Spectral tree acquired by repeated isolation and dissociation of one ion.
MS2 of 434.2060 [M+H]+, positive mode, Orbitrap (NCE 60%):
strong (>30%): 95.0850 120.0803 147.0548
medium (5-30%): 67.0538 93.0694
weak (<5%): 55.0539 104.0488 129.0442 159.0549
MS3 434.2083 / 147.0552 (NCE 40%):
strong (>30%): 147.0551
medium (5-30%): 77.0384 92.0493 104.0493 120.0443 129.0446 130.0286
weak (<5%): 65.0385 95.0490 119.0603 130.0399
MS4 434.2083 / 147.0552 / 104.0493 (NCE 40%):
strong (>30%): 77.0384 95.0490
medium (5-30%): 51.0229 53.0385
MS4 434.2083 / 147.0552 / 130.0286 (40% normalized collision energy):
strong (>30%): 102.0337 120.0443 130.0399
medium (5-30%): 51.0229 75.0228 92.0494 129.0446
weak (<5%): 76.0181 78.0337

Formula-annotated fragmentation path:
C25H28N3O4+, minus C17H21NO3 gives C8H7N2O+, minus CHNO gives C7H6N+
C25H28N3O4+, minus C17H21NO3 gives C8H7N2O+, minus H3N gives C8H4NO+
Q: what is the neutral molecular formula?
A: C25H27N3O4
Q: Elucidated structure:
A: O=C(NC(Cc1ccccc1)C(=O)O)C1CCC(Cn2cnc3ccccc3c2=O)CC1
